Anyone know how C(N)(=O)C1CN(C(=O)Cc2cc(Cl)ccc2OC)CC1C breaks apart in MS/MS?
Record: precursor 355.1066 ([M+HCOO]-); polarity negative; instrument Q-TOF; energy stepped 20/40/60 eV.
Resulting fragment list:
<peaks>
m/z = 84.045 | h = 27,
m/z = 127.087 | h = 37,
m/z = 181.008 | h = 10,
m/z = 231.068 | h = 8,
m/z = 309.099 | h = 100
</peaks>
Collision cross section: 181.8
